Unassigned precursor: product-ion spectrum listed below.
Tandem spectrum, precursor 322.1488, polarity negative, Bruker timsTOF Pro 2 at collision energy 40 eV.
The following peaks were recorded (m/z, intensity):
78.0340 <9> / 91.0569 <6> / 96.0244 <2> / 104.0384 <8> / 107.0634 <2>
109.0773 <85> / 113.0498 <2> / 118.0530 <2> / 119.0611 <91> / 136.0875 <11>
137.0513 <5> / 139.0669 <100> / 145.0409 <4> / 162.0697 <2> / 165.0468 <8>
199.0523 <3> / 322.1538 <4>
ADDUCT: [M-H]-
FORMULA: C15H19F2N5O
SMILES: Cc1nn(C(F)F)c(C)c1CC(=O)Nc1cccnc1N(C)C
